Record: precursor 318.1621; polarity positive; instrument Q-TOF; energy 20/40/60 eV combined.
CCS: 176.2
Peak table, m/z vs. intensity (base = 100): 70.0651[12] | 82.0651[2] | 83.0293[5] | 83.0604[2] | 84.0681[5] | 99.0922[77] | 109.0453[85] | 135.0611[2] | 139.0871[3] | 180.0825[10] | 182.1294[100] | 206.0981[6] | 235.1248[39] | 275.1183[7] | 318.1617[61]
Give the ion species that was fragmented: [M+H]+
Formula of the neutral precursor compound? C17H20FN3O2
Structure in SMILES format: C1CN(C(=O)Cc2ccc(F)cc2)CCN1Cc1cc(C)on1
